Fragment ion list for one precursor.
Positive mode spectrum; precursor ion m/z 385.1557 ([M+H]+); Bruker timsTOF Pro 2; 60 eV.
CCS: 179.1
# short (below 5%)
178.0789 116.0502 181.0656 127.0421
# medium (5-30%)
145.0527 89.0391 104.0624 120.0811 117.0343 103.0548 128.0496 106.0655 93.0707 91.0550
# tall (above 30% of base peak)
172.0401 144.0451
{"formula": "C24H20N2O3", "groups": "amide, benzene ring, pyridine", "smiles": "O=C(NCc1ccc(COc2ccccc2)cc1)c1c[nH]c(=O)c2ccccc12"}
